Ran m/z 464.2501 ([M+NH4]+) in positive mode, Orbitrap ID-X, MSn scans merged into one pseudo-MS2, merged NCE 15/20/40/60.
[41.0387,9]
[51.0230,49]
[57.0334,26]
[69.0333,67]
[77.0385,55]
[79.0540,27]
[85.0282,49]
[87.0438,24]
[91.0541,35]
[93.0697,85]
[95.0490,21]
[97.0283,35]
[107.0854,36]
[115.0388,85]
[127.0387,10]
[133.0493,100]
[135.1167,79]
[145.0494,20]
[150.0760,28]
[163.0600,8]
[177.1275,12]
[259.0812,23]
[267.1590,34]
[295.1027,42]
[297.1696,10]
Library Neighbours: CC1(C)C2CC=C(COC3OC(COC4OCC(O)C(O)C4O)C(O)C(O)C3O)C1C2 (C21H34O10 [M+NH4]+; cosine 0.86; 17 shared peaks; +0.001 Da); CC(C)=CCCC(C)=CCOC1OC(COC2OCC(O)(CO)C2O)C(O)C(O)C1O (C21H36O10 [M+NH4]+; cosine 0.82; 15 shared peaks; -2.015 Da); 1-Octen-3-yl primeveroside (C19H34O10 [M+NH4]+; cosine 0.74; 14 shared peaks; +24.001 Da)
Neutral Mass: 446.2152
Formula: C21H34O10
Precursor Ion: C21H38NO10+
Fragments: 135.1167 C10H15+; 133.0493 C5H9O4+; 115.0388 C5H7O3+; 93.0697 C7H9+; 85.0282 C4H5O2+; 77.0385 C6H5+; 69.0333 C4H5O+; 51.0230 C4H3+
Class: Lipids and lipid-like molecules > Prenol lipids > Terpene glycosides
Smiles: CC1(C)C2CC=C(COC3OC(COC4OCC(O)(CO)C4O)C(O)C(O)C3O)C1C2
